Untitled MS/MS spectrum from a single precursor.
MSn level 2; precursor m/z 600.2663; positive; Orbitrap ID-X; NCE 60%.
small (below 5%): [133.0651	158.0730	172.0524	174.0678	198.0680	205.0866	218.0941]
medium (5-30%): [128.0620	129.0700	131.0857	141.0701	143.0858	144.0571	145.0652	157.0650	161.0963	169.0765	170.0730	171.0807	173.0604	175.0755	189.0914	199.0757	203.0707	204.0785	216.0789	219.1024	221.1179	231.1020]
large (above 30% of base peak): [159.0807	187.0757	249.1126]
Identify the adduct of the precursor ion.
[M+NH4]+
Provide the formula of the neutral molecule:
C28H38O13
Biosynthetic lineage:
Shikimates and Phenylpropanoids; Lignans
Proposed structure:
COc1cc(C2c3c(cc(OC)c(O)c3OC)CC(CO)C2COC2OC(CO)C(O)C(O)C2O)cc(OC)c1O
Proper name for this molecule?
(-)-Lyoniresinol 9'-O-glucoside
